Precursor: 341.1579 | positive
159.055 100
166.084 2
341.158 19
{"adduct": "[M+H]+", "formula": "C16H19F3N4O", "groups": "amide; tertiary amine; benzene ring; piperidine; imidazole; trifluoromethyl", "smiles": "Cn1cnc2cc(C(=O)NC3CCN(CC(F)(F)F)CC3)ccc21", "instrument": "Orbitrap ID-X", "collision_energy": "NCE 20%"}
